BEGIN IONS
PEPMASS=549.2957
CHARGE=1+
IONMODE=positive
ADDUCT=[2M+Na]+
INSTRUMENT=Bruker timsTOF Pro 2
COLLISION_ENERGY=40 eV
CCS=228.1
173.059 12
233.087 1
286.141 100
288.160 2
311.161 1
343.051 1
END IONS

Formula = C15H21NO3
Precursor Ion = C30H42N2NaO6+
Smiles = Cc1ccccc1CC(=O)NC(C(=O)O)C(C)(C)C
